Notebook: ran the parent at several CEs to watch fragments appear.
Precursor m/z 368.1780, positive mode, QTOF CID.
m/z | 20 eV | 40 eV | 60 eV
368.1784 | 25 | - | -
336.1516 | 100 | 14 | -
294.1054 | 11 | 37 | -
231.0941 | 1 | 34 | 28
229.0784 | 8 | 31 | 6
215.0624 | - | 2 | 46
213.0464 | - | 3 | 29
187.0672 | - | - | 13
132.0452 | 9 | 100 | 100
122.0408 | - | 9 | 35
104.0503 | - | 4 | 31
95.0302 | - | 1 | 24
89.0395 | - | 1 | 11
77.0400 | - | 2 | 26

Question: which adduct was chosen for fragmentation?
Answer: [M+H]+
Question: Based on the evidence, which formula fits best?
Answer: C21H22FN3O2
Question: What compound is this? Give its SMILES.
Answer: CC(C)c1c(C(=O)Nc2cccc(COC)c2)cnn1-c1ccc(F)cc1
